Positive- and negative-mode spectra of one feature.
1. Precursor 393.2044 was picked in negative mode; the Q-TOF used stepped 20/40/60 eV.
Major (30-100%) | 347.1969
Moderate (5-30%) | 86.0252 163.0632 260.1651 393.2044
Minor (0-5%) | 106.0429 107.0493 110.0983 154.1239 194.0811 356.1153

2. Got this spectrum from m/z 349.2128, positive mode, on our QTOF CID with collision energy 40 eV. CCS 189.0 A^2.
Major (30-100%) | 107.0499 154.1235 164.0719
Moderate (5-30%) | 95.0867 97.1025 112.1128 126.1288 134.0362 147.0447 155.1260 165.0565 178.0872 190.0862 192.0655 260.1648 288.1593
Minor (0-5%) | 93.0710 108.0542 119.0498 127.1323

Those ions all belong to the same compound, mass 348.2062 from 393.2044 as [M+HCOO]-; 348.2055 from 349.2128 as [M+H]+.
{"formula": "C19H28N2O4", "fragments": "from the [M+H]+ precursor, 164.0719 C9H10NO2+; 154.1235 C9H16NO+; 147.0447 C9H7O2+; 126.1288 C8H16N+; 107.0499 C7H7O+", "smiles": "CC1CCC(NC(=O)COc2ccc(CC(=O)NCCO)cc2)CC1"}
